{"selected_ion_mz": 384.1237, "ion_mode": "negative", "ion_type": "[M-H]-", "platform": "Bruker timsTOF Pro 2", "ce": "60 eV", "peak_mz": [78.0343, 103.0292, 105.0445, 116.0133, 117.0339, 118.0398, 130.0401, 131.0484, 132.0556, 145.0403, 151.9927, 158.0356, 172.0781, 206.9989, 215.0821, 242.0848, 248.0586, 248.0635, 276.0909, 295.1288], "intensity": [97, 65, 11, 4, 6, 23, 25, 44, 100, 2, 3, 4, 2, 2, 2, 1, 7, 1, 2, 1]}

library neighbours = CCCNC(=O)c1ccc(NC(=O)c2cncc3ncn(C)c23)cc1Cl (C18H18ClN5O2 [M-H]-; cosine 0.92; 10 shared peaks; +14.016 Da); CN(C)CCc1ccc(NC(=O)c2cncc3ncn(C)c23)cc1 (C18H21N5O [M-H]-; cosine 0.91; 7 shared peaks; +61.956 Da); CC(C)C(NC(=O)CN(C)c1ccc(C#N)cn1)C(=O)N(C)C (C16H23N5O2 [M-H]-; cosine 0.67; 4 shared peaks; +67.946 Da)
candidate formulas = C10H22F3N3O9 (+0.4 ppm), C19H20ClN5O2 (+1.1 ppm), C13H21F2N3O8 (+3.4 ppm), C12H25ClFN7S2 (+6.3 ppm), C10H21F2N9OS2 (+8.1 ppm); 114 CHNOPSFCl formulas within 10 ppm
formula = C19H20ClN5O2
rdbe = 12
groups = amide; benzene ring; pyridine; imidazole; aryl chloride
smiles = CC(C)CNC(=O)c1ccc(NC(=O)c2cncc3ncn(C)c23)cc1Cl
name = N-{3-chloro-4-[(2-methylpropyl)carbamoyl]phenyl}-1-methyl-1H-imidazo[4,5-c]pyridine-7-carboxamide
